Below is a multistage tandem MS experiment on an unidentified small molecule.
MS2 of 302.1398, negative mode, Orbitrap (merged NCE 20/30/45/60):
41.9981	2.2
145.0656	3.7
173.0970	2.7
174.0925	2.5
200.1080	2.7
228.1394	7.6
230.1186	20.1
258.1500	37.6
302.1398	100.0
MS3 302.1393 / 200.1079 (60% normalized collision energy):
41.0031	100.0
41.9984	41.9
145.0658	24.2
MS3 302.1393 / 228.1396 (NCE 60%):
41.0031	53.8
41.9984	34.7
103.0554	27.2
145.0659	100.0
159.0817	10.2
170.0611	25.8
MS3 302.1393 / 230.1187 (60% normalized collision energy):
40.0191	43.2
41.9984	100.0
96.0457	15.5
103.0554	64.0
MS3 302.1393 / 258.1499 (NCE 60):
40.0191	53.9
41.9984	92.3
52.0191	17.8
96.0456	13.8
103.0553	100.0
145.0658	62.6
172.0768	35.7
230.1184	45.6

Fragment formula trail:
C17H20NO4-, minus C4H6O3 gives C13H14NO-
C17H20NO4-, minus C2H2O3 gives C15H18NO-
C17H20NO4-, minus C3H4O2 gives C14H16NO2-
C17H20NO4-, minus CO2 gives C16H20NO2-
Q: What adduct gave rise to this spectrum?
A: [M-H]-
Q: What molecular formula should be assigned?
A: C17H21NO4
Q: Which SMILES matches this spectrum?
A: O=C(NC1(C(=O)O)CCOCC1)c1ccc(C2CCC2)cc1
